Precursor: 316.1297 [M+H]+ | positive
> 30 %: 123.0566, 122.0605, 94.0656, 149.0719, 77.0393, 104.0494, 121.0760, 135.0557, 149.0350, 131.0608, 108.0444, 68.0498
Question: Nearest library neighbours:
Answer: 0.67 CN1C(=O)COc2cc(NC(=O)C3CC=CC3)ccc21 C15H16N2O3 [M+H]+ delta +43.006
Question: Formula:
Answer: C16H17N3O4
Question: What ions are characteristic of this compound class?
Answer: 77.0393 = phenyl
Question: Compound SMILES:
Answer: Cc1noc(C)c1CC(=O)Nc1ccc2c(c1)NC(=O)C(C)O2
Question: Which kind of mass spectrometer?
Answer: Bruker timsTOF Pro 2
Question: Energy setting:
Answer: 60 eV
Question: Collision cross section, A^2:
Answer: 185.1
